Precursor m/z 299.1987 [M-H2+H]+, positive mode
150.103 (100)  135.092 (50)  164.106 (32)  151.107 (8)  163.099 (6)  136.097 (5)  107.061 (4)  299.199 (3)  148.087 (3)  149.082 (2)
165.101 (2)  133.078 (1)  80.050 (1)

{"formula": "C16H24N6", "smiles": "c1nn2c(c1CNC(c1nccn1C)C1CC1)CN(C)CC2", "instrument": "Bruker timsTOF Pro 2", "collision_energy": "20 eV", "ccs": "169.2"}
